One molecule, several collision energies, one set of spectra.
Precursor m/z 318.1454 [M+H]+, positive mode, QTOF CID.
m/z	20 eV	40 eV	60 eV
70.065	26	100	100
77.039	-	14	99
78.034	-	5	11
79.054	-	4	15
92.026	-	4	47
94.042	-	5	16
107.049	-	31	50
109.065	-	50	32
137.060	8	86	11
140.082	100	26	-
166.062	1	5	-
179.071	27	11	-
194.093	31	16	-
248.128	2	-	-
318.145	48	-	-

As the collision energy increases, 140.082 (C6H10N3O+) gives way to 70.065 (C4H8N+) as the dominant ion.
fragments	194.093 C9H12N3O2+, 179.071 C10H11O3+, 140.082 C6H10N3O+, 137.060 C8H9O2+, 109.065 C7H9O+, 107.049 C7H7O+, 94.042 C4H4N3+, 92.026 C4H2N3+
formula	C16H19N3O4
smiles	COc1ccc(OCCC(=O)N2CCCC2c2ncon2)cc1
